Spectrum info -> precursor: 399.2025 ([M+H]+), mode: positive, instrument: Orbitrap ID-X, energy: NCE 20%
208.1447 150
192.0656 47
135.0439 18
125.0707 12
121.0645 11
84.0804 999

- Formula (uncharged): C21H26N4O4
- What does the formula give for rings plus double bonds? 11
- Which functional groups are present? amide, methoxy, benzene ring, piperidine
- Enter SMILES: COc1cccc(C(=O)NCC(=O)N2CCCCC2c2nnc(C3CCC3)o2)c1
